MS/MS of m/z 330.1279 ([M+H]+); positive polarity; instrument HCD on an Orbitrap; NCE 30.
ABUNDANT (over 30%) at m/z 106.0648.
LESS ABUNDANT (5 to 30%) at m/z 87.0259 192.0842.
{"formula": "C17H19N3O2S", "smiles": "c1cnccc1CCNC(=O)c1ccc(OC2CCSC2)nc1"}
